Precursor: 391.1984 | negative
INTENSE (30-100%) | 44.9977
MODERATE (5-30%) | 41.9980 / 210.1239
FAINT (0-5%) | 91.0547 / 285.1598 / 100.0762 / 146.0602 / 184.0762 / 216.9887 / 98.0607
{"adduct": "[M+HCOO]-", "formula": "C18H26N4O3", "smiles": "NC(=O)NC(Cc1ccccc1)C(=O)NCC1CN2CCCC2CO1", "instrument": "Orbitrap ID-X", "collision_energy": "NCE 60%"}
